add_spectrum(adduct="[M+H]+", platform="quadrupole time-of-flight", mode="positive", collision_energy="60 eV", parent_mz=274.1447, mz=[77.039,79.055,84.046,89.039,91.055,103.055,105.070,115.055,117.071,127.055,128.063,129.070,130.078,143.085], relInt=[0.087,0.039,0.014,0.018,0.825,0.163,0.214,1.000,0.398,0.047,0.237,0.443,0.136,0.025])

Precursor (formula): C16H20NO3+. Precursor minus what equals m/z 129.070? C6H11NO3. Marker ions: 77.039 = phenyl. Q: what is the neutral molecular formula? C16H19NO3. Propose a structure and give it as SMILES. CC1(c2ccccc2)CC(NC(=O)C2CC2C(=O)O)C1.
